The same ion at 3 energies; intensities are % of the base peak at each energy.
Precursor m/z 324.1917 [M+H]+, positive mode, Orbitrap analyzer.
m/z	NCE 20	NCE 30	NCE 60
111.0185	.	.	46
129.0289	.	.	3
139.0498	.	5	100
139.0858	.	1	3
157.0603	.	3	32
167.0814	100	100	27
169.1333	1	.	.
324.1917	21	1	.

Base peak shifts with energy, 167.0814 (C8H11N2O2+) first, then 139.0498 (C6H7N2O2+) at the top of the ramp.
- What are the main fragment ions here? 167.0814 C8H11N2O2+, 139.0498 C6H7N2O2+
- Molecular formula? C16H25N3O4
- Any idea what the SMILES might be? CCOC(=O)C1CCN(C(=O)c2cn(CC)nc2OCC)CC1
